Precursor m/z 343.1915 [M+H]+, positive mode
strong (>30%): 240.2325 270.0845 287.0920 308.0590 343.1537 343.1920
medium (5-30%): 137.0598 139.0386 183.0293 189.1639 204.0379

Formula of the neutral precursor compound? C21H26O4. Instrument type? Orbitrap ID-X. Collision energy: NCE 20.
